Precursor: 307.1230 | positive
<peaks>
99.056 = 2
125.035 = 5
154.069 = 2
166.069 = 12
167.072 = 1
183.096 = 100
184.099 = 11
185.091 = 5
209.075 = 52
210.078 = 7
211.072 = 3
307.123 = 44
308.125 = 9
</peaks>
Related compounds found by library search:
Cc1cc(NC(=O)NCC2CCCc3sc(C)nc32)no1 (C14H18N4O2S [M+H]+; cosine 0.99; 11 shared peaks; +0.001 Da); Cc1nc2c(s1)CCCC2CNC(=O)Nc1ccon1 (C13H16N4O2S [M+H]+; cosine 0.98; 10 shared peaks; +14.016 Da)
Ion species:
[M+H]+
Formula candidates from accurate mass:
C14H18N4O2S (+2.2 ppm), C11H22ClF3N2S (+4.2 ppm), C11H17ClF2N6 (-4.6 ppm), C11H16F2N4O4 (+5.8 ppm); 41 CHNOPSFCl formulas within 10 ppm
Identify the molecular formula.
C14H18N4O2S
Main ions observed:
209.075 C10H13N2OS+; 183.096 C9H15N2S+; 166.069 C9H12NS+; 125.035 C5H5N2O2+
Determine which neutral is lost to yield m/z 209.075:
C4H6N2O
2D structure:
Cc1nc2c(s1)CCCC2CNC(=O)Nc1nocc1C
Instrument:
Bruker timsTOF Pro 2
CE:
20 eV
CCS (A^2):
171.0
